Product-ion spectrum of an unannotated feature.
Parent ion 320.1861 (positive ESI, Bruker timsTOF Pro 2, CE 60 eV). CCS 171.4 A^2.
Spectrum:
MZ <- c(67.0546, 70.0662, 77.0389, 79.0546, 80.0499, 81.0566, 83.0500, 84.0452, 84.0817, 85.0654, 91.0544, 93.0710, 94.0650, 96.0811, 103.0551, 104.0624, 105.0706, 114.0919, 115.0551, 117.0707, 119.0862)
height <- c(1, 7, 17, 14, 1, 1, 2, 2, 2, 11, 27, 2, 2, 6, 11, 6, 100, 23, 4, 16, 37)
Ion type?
[M+H]+
Candidate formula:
C18H25NO4
Predicted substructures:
carboxylic acid, amide, benzene ring
Putative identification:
3-[3-(2-methylphenyl)-N-[(oxolan-2-yl)methyl]propanamido]propanoic acid
Molecular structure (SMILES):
Cc1ccccc1CCC(=O)N(CCC(=O)O)CC1CCCO1
